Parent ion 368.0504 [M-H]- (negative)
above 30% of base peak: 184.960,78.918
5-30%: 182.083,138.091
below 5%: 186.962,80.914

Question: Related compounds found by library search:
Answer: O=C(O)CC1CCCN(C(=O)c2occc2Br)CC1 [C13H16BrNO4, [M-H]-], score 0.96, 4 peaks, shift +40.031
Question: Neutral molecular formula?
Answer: C16H20BrNO4
Question: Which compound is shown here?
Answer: 1-[3-(2-bromo-4-methylphenoxy)propanoyl]piperidine-4-carboxylic acid
Question: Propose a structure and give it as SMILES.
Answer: Cc1ccc(OCCC(=O)N2CCC(C(=O)O)CC2)c(Br)c1
Question: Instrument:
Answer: Bruker timsTOF Pro 2
Question: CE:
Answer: 40 eV
Question: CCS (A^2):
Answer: 194.3
